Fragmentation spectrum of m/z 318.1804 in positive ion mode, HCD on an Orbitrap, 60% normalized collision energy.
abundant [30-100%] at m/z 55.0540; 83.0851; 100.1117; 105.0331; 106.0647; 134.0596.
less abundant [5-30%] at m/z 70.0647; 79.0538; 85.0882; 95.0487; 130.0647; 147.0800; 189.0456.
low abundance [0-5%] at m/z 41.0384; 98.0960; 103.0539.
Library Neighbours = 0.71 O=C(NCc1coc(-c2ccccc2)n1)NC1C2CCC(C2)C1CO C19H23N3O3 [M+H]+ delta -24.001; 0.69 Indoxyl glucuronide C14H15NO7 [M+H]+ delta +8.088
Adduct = [M+H]+
Formula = C17H23N3O3
Precursor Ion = C17H24N3O3+
Smiles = Cc1noc(-c2ccccc2)c1NC(=O)NC(C)(C)C(C)(C)O
Name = 3-(3-hydroxy-2,3-dimethylbutan-2-yl)-1-(3-methyl-5-phenyl-1,2-oxazol-4-yl)urea
